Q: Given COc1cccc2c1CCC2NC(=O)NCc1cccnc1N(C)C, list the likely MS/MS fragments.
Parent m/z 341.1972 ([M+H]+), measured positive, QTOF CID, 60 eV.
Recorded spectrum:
strong (>30%): 92.0504 [C6H6N+] 135.0924 [C8H11N2+]
medium (5-30%): 91.0552 [C7H7+] 115.0547 [C9H7+] 123.0921 [C7H11N2+] 132.0574 [C7H6N3+] 147.0813 [C10H11O+]
CCS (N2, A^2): 186.6
